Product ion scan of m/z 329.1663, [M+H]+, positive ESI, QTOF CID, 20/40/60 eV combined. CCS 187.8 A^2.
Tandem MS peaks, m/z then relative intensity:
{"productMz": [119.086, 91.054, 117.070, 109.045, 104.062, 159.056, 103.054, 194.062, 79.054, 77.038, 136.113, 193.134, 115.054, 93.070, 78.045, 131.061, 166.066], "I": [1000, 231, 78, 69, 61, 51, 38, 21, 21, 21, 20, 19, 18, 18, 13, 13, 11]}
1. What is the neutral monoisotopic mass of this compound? 328.1587
2. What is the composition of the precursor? C19H22FN2O2+
3. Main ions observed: 119.086 C9H11+, 117.070 C9H9+, 109.045 C7H6F+, 104.062 C8H8+, 91.054 C7H7+
4. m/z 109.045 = C7H6F+
5. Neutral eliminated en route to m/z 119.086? C10H11FN2O2
6. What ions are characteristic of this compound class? 109.045 = fluorobenzyl; 91.054 = benzyl/tropylium; 77.038 = phenyl
7. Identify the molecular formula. C19H21FN2O2
8. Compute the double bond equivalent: 10
9. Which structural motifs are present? amide, benzene ring, aryl fluoride
10. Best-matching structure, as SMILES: CCc1ccc(CNC(=O)CNC(=O)Cc2cccc(F)c2)cc1
